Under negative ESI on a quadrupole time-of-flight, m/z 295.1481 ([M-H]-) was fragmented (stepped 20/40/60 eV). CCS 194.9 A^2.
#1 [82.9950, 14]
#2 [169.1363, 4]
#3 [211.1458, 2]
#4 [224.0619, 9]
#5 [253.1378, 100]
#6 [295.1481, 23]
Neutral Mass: 296.1558
Candidate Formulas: C14H26ClFO3 (-0.3 ppm), C15H24N2O2S (-1.6 ppm), C8H21FN8OS (+3.6 ppm), C11H20N8S (+7.5 ppm), C9H22FN6O2P (+9.4 ppm); 25 CHNOPSFCl formulas within 10 ppm
Formula: C15H24N2O2S
Fragments: 253.1378 C13H21N2OS-, 224.0619 C10H12N2O2S-, 169.1363 C9H17N2O-, 82.9950 C4H3S-
Neutral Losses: C2H2O (ketene) to 253.1378
Name: N-[2-ethyl-1-(thiophen-2-yl)butyl]-2-(N-methylacetamido)acetamide
Smiles: CCC(CC)C(NC(=O)CN(C)C(C)=O)c1cccs1
